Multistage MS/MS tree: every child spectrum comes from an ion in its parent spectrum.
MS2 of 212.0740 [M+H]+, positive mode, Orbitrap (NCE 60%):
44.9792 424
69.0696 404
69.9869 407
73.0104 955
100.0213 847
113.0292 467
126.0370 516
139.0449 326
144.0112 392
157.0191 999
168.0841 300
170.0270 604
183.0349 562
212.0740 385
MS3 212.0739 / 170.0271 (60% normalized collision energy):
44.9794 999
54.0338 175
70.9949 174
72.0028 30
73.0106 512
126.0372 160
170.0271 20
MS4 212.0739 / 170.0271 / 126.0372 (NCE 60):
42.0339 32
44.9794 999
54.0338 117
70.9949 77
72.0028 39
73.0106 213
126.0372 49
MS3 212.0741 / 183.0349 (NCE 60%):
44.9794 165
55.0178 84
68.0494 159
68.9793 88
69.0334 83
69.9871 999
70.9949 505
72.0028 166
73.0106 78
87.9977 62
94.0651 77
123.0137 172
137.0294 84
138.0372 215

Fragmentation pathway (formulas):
C10H14NO2S+, minus C3H6 gives C7H8NO2S+, minus CO2 gives C6H8NS+
C10H14NO2S+, minus C2H5 gives C8H9NO2S+
1. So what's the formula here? C10H13NO2S
2. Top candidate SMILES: Cc1nc(C2CCCC2)sc1C(=O)O
